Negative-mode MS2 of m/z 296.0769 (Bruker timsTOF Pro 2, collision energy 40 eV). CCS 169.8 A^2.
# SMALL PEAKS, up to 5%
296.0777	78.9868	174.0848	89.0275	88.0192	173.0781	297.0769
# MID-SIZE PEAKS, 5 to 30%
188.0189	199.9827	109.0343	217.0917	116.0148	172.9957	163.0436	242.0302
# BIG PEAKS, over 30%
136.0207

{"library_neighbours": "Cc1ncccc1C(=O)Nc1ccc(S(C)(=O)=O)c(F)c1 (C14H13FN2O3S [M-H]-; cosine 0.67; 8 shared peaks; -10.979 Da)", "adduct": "[M-H]-", "neutral_mass": "297.0835", "candidate_formulas": "C8H16ClN5O5 (+0.6 ppm), C14H14ClF2N3 (-0.9 ppm), C14H16FNO3S (+2.3 ppm), C9H16F5NO2S (+6.7 ppm), C11H20FNO3S2 (-9.0 ppm); 38 CHNOPSFCl formulas within 10 ppm", "formula": "C14H16FNO3S", "smiles": "c1(S(C)(=O)=O)ccc(NC(=O)C2CC=CCC2)cc1F"}
